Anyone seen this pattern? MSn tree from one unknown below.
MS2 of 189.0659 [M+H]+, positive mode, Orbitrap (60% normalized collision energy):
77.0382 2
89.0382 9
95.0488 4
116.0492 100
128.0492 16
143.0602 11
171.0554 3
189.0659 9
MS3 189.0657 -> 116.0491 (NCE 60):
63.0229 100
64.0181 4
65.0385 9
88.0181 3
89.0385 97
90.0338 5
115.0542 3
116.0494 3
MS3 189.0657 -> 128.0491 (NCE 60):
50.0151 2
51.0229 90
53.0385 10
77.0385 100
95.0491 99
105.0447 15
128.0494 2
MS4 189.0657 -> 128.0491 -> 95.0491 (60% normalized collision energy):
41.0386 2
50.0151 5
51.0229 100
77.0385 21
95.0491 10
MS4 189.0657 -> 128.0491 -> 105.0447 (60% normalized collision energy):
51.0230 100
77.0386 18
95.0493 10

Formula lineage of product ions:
C10H9N2O2+ -(CH3NO2)-> C9H6N+
{"formula": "C10H8N2O2", "class": "Organoheterocyclic compounds / Azoles", "smiles": "c1(C(=O)O)cnc(-c2ccccc2)[nH]1"}
